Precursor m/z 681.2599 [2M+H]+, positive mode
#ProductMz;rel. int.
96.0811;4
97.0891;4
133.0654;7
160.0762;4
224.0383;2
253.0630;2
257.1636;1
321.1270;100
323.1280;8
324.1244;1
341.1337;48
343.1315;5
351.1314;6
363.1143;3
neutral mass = 340.1257
formula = C16H21FN2O3S
precursor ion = C32H43F2N4O6S2+
fragments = 321.1270 C16H21N2O3S+, 160.0762 C10H10NO+, 97.0891 C6H11N+, 96.0811 C6H10N+
smiles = CC(=O)N1CCc2ccc(S(=O)(=O)N3CCCC(C)(F)C3)cc21
instrument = Bruker timsTOF Pro 2
collision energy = 40 eV
ccs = 244.5
